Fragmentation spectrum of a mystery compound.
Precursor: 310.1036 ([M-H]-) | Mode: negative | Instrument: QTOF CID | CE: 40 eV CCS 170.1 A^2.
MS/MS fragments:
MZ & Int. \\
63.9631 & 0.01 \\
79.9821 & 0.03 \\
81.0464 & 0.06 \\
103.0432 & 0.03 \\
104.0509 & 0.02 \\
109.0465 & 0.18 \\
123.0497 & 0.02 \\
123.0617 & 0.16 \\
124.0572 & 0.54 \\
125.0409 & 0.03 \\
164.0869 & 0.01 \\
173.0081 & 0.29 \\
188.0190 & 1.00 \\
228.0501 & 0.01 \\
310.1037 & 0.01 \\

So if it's [M-H]-, the molecule itself is 310.1036 + 1.0073 = 311.1109 Da.
Formula: C14H18FN3O2S, +1.6 ppm, RDBE 7 (one of 37 candidates at 10 ppm).
With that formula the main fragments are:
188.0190 C7H7FNO2S-, loss of C7H10N2
173.0081 C7H6FO2S-, loss of C7H11N3
109.0465 C7H6F-, loss of C7H11N3O2S
81.0464 C4H5N2-, loss of C10H12FNO2S
Fragmentation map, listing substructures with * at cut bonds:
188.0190 *NS(=O)(=O)c1cc(C)cc(F)c1
173.0081 *S(=O)(=O)c1cc(C)cc(F)c1
109.0465 *c1cc(C)cc(F)c1
81.0464 *c1cnn(C)c1
This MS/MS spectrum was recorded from Cc1cc(F)cc(S(=O)(=O)NC(C)(C)c2cnn(C)c2)c1, which has the formula C14H18FN3O2S.
